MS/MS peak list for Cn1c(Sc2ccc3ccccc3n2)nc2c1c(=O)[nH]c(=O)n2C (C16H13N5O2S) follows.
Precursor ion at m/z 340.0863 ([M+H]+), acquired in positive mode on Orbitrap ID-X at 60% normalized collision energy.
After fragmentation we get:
42.0337 12
55.0415 8
82.0523 6
83.0601 12
109.0632 13
128.0493 100 C9H6N+
129.0572 6 C9H7N+
146.0600 59
162.0372 7 C9H8NS+
179.0565 8 C7H7N4O2+
180.0644 15 C7H8N4O2+
187.0327 43
